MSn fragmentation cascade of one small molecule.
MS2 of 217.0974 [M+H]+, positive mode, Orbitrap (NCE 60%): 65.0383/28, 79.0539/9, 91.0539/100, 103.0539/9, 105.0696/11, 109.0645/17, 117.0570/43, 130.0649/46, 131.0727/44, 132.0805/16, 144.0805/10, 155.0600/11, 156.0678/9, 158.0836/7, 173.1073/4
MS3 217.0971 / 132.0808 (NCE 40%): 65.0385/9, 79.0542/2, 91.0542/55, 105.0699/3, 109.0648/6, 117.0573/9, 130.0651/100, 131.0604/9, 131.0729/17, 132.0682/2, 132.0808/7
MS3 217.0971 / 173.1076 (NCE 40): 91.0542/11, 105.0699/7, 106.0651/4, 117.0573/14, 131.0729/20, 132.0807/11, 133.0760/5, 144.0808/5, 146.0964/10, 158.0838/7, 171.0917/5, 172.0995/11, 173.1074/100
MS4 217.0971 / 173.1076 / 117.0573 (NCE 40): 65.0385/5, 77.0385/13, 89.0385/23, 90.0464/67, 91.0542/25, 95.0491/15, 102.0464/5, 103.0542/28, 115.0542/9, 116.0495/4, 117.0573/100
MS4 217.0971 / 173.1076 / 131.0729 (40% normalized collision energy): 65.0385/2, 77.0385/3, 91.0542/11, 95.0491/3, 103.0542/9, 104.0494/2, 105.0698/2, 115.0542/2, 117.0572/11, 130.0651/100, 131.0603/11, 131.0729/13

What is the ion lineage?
C12H13N2O2+, minus CO2 gives C11H13N2+, minus C2H4N gives C9H9N+
1. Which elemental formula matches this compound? C12H12N2O2
2. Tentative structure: Cc1c(C(=O)O)cnn1-c1cccc(C)c1
